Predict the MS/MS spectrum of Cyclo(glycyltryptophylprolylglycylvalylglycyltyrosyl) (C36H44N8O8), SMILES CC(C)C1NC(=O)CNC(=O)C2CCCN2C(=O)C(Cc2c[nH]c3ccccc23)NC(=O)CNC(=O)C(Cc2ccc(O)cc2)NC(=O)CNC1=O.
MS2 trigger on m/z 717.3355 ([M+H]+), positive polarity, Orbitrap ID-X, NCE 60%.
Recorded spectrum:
strong [above 30% of base peak]: [70.0649 [C4H8N+],136.0759 [C8H10NO+],155.0816]
medium [5-30%]: [72.0806 [C4H10N+],127.0866,129.1021,130.0652 [C9H8N+],132.0808 [C9H10N+],148.0757,159.0918 [C10H11N2+],171.0921,188.1071,193.0978,211.1238,245.1295,247.1453]
weak [below 5%]: [84.0807,144.0808,167.0816,170.0609]
